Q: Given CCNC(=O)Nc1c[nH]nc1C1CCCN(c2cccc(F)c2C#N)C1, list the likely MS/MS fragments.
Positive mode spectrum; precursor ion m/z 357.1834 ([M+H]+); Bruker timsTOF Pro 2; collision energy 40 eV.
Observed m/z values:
mz,intensity
189.0831,100
149.0520,30
150.1038,23
96.0567,14
295.1003,12
286.1479,12
133.0765,10
176.0830,10
269.1208,10
203.0983,9
186.0718,9
172.0562,9
122.0368,9
162.0709,8
160.0513,7
124.0565,7
CCS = 183.4
